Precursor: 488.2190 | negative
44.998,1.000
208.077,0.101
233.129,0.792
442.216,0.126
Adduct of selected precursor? [M+HCOO]-
Which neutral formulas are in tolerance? C27H29N3O3 (-0.2 ppm), C25H31F2N3S (+0.3 ppm), C16H34FN5O6S (-1.3 ppm); 60 CHNOPSFCl formulas within 5 ppm
Determine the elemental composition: C27H29N3O3
Elemental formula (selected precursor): C28H30N3O5-
Major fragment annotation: 233.129 C13H17N2O2-, 208.077 C14H10NO-
Structure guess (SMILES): CCOc1ccc(N2CC(CNC(=O)NC(c3ccccc3)c3ccccc3)CC2=O)cc1
Instrument: Orbitrap ID-X
Collision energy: 20% (normalized)
